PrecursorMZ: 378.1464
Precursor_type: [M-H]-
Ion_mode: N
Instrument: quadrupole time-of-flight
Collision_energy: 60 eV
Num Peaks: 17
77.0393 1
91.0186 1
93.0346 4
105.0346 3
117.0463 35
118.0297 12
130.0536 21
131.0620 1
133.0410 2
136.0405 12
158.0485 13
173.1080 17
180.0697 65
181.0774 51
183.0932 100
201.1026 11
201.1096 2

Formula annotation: C21H21N3O4
Assigned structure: NC(=O)c1ccccc1OCC(=O)N1c2ccccc2NC(=O)C12CCCC2
